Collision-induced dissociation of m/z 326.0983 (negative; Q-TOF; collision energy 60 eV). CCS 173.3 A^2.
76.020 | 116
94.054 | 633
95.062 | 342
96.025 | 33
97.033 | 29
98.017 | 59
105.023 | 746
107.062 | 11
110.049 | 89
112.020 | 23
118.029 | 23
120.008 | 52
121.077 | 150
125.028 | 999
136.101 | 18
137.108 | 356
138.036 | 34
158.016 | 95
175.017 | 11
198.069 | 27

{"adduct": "[M-H]-", "formula": "C14H18FN3O3S", "fragments": "137.108 C8H13N2-, 121.077 C7H9N2-, 96.025 C5H3FN-", "smiles": "n1(C(C)C)nc(C)c(S(=O)(=O)Nc2cc(O)ccc2F)c1C"}
